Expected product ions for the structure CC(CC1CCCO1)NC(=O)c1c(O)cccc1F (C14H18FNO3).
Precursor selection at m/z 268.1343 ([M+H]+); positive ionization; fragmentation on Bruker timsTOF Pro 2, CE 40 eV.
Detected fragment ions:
m/z,интенсивность,отнесение
139.020,1.00,C7H4FO2+
95.086,0.12,C7H11+
156.046,0.11,C7H7FNO2+
71.050,0.05,C4H7O+
83.030,0.05,C5H4F+
67.055,0.04,C5H7+
130.123,0.03,C7H16NO+
93.071,0.02,
Ion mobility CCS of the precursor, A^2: 157.3
